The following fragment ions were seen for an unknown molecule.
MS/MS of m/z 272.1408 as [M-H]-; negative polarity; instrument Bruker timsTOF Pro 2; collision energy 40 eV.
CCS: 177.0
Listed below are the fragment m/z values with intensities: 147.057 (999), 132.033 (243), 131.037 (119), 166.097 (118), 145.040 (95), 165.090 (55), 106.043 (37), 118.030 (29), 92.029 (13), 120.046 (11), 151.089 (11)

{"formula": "C15H19N3O2", "smiles": "Oc1cccc(CNc2nnc(C3CCCCC3)o2)c1"}
